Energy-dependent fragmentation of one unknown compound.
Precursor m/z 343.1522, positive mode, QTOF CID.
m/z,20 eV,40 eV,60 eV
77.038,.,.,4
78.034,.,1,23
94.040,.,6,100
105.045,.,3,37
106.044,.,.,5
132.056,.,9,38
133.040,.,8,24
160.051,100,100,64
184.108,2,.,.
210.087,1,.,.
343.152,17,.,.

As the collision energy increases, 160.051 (C8H6N3O+) gives way to 94.040 (C4H4N3+) as the dominant ion.
Which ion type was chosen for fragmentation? [M+H]+. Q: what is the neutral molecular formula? C16H18N6O3. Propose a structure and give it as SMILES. Cc1noc(C2CN(C(=O)c3cn4nccc4nc3C)CC(C)O2)n1.
